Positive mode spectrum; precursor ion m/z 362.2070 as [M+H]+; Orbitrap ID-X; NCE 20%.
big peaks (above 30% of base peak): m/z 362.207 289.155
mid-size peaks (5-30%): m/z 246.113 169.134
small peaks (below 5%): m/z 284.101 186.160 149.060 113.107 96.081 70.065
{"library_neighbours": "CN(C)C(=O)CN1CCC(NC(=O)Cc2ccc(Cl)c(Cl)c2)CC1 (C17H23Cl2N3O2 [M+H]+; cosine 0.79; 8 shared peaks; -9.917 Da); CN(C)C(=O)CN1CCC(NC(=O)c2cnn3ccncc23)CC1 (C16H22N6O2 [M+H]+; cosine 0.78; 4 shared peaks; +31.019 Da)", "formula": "C19H27N3O4", "precursor_ion": "C19H28N3O4+", "fragments": "289.155 C16H21N2O3+; 246.113 C14H16NO3+; 186.160 C9H20N3O+; 169.134 C9H17N2O+; 70.065 C4H8N+", "rdbe": "8", "groups": "amide; tertiary amine; benzene ring; piperidine", "smiles": "CN(C)C(=O)CN1CCC(NC(=O)C(C)c2ccc3c(c2)OCO3)CC1"}
